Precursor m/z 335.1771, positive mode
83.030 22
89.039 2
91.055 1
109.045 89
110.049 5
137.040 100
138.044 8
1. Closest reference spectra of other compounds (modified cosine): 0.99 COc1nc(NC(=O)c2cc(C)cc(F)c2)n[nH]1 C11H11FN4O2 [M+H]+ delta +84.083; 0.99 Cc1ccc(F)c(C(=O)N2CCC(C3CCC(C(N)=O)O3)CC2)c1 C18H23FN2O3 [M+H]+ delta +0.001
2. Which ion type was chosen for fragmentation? [M+H]+
3. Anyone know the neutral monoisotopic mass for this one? 334.1693
4. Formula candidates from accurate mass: C9H25F2N6O3P (+1.3 ppm), C18H23FN2O3 (+1.7 ppm), C18H26N2O2S (-5.0 ppm); 39 CHNOPSFCl formulas within 10 ppm
5. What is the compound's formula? C18H23FN2O3
6. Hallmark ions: 109.045 = fluorobenzyl
7. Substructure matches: amide, benzene ring, piperidine, aryl fluoride
8. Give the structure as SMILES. Cc1cccc(C(=O)N2CCC(C3OCCC3C(N)=O)CC2)c1F
9. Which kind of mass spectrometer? Bruker timsTOF Pro 2
10. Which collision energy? 60 eV
11. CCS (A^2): 178.0
